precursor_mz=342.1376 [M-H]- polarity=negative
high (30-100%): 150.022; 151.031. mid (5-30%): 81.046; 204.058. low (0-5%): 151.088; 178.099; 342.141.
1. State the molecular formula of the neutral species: C17H18FN5O2
2. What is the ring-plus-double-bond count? 11
3. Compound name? N-[1-(4-fluoro-1,3-benzoxazol-2-yl)piperidin-4-yl]-1-methyl-1H-pyrazole-4-carboxamide
4. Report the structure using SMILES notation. c1nn(C)cc1C(=O)NC1CCN(c2nc3c(F)cccc3o2)CC1
5. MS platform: Bruker timsTOF Pro 2
6. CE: 40 eV
7. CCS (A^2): 190.6
